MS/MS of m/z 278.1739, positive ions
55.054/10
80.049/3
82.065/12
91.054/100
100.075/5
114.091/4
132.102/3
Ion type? [M+H]+
Deduce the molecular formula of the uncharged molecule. C16H23NO3
MS2 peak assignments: 91.054 C7H7+; 82.065 C5H8N+; 55.054 C4H7+
Are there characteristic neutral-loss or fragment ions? 91.054 = benzyl/tropylium
IHD? 6
Give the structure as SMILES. c1cccc(C(CC)C(=O)N2CC(OC)CC2CO)c1
Instrument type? Orbitrap ID-X
Collision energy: NCE 60%
